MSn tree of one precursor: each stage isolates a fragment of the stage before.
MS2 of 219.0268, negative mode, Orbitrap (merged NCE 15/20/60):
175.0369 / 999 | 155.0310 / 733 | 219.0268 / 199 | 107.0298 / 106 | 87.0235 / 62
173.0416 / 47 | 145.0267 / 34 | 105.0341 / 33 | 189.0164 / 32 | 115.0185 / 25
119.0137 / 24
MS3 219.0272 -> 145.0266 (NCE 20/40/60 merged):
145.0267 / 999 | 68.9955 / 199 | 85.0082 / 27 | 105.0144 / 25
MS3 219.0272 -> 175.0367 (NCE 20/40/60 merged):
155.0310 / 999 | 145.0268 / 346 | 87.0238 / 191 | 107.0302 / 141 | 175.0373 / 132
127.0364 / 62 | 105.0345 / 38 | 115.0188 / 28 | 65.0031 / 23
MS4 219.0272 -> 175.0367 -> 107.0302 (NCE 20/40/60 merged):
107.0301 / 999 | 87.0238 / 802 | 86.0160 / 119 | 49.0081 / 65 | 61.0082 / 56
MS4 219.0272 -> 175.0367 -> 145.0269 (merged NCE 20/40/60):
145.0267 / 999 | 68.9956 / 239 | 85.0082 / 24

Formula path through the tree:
C9H6F3O3- -(C2H2O3)-> C7H4F3-
C9H6F3O3- -(CO2)-> C8H6F3O- -(CH2F2O)-> C7H4F-
C9H6F3O3- -(CO2)-> C8H6F3O- -(CH2O)-> C7H4F3-
Precursor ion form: [M-H]-. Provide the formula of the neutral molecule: C9H7F3O3. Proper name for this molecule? 3-(Trifluoromethyl)mandelic acid. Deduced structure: O=C(O)C(O)c1cccc(C(F)(F)F)c1.
